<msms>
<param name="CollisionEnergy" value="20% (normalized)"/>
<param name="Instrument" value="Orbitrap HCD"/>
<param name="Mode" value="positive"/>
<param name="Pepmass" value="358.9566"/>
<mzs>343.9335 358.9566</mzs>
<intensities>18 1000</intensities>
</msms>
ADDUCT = [M+H]+
FORMULA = C14H9Cl3N2OS
SMILES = CSc1nc2cc(Oc3cccc(Cl)c3Cl)c(Cl)cc2[nH]1
NAME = Triclabendazole
